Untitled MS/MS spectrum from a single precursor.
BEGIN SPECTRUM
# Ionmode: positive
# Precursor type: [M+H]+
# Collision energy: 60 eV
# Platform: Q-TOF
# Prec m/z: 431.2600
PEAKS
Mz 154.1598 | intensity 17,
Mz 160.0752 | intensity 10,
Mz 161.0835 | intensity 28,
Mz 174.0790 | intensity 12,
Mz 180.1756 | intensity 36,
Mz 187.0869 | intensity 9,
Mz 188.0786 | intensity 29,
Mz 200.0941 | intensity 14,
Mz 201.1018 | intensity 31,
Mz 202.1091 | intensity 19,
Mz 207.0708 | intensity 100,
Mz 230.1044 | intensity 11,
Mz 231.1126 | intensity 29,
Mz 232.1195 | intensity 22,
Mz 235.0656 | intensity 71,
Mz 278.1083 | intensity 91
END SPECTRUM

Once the [M+H]+ adduct is accounted for, M = 431.2600 - 1.0073 = 430.2527 Da.
82 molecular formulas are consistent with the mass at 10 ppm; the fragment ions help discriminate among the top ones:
C17H29F3N10 -0.4 ppm, 73%
C16H33F3N6O4 +2.8 ppm, 69%
C22H34N6OS +2.9 ppm, 95%
C21H36ClFN4O2 +3.8 ppm, 72%
C20H36FN4O3P +4.2 ppm, 87%
Fragments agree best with C22H34N6OS, which has 9 rings plus double bonds and a +2.9 ppm error.
Main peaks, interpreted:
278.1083 C12H16N5OS+, loss of C10H19N
235.0656 C10H11N4OS+, loss of C12H24N2
232.1195 C11H14N5O+, loss of C11H21NS
231.1126 C11H13N5O+, loss of C11H22NS
207.0708 C9H11N4S+, loss of C13H24N2O
180.1756 C12H22N+, loss of C10H13N5OS
161.0835 C8H9N4+, loss of C14H26N2OS
Record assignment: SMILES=CSc1nc2nc(C)c(CC(=O)NCCN3CCC4(CCCCC4)CC3)c(C)n2n1; formula=C22H34N6OS
